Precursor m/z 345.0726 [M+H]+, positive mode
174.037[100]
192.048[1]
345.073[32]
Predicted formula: C17H16N2O2S2
Fragment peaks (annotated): 174.037 C10H8NS+
Tentative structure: c1cc(C)ccc1S(=O)(=O)NCc1csc(-c2ccccc2)n1
Instrument: Orbitrap ID-X
Collision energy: NCE 20%
